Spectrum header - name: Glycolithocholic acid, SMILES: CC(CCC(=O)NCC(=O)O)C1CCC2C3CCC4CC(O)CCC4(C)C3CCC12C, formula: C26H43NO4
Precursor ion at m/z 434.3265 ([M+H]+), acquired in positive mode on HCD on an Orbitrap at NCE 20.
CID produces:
strong (>30%): 341.283 416.316
medium (5-30%): 76.039 323.273
weak (<5%): 158.081 226.144 252.160 266.174 280.191
